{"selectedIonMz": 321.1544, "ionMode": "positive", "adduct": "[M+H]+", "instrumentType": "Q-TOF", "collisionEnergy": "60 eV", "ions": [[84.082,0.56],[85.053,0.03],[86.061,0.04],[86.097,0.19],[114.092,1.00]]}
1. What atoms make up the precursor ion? C13H20F3N4O2+
2. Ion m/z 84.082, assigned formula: C5H10N+
3. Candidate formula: C13H19F3N4O2
4. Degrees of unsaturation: 5
5. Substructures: amide; tertiary amine; morpholine; pyrazole; trifluoromethyl
6. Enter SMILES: CCN1CCOCC1CC(=O)Nc1ccn(CC(F)(F)F)n1
7. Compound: 2-(4-ethylmorpholin-3-yl)-N-[1-(2,2,2-trifluoroethyl)-1H-pyrazol-3-yl]acetamide
